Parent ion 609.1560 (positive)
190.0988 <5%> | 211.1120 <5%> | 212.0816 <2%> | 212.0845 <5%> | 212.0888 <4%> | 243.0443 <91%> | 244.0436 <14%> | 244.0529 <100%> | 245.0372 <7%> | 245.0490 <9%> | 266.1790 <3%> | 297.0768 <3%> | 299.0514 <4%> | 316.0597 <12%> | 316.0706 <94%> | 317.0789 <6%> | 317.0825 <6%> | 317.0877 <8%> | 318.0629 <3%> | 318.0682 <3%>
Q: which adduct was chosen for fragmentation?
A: [2M+Na]+
Q: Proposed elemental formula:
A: C13H15N3O3S
Q: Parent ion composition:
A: C26H30N6NaO6S2+
Q: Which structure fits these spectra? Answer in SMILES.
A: COc1ccc(-c2nnc(SC(C)C(=O)O)n2C)cc1
Q: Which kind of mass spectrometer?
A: Bruker timsTOF Pro 2
Q: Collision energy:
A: 60 eV
Q: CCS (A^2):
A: 238.2
